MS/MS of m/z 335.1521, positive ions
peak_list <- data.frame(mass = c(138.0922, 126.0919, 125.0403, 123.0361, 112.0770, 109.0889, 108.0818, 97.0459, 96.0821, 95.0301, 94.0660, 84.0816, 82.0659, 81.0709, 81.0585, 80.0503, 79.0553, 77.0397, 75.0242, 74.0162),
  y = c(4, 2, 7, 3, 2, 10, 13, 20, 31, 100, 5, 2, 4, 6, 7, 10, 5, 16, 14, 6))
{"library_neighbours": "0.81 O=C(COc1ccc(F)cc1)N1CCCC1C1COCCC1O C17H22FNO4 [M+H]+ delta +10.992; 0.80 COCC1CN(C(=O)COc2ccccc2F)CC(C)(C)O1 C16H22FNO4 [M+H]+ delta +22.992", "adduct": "[M+H]+", "formula": "C16H19FN4O3", "fragments": "125.0403 C7H6FO+, 97.0459 C6H6F+, 96.0821 C6H10N+, 95.0301 C6H4F+, 82.0659 C5H8N+, 81.0709 C6H9+", "groups": "amide; alcohol; benzene ring; piperidine; aryl fluoride", "smiles": "O=C(COc1cccc(F)c1)N1CCCC(O)(Cn2ccnn2)C1", "instrument": "Bruker timsTOF Pro 2", "collision_energy": "60 eV", "ccs": "170.3"}
